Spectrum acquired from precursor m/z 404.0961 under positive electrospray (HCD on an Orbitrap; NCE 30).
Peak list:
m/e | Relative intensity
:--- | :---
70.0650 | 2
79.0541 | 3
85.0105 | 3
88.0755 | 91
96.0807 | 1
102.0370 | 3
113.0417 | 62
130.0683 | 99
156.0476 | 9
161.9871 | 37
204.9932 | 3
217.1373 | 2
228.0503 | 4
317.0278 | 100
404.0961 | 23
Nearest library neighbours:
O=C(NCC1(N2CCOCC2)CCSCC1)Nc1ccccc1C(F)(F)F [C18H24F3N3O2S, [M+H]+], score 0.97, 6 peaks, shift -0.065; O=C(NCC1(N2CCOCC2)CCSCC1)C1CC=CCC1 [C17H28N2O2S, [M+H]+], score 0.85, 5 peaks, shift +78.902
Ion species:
[M+H]+
Neutral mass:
403.0888
Formulas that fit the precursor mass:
C17H23Cl2N3O2S (+0.1 ppm), C12H14FN7O8 (+0.1 ppm), C10H19ClF5N5O2S (+5.0 ppm); 95 CHNOPSFCl formulas within 5 ppm
Chemical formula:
C17H23Cl2N3O2S
For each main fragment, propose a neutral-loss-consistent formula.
317.0278 C13H15Cl2N2OS+; 130.0683 C6H12NS+; 88.0755 C4H10NO+
Losses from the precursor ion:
C4H9NO (morpholine) to 317.0278
Structure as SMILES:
O=C(NCC1(N2CCOCC2)CCSCC1)Nc1ccc(Cl)c(Cl)c1
